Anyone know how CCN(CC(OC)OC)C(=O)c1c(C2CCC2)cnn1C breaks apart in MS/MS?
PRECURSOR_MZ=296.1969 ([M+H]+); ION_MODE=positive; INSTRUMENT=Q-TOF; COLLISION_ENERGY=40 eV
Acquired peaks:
116.0707 = 329 (C5H10NO2+), 133.0764 = 1000 (C8H9N2+), 135.0557 = 592 (C7H7N2O+), 135.0922 = 404 (C8H11N2+), 150.0668 = 679 (C7H8N3O+), 178.0978 = 862 (C9H12N3O+), 210.1239 = 534 (C10H16N3O2+)
Ion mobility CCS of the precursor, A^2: 169.5
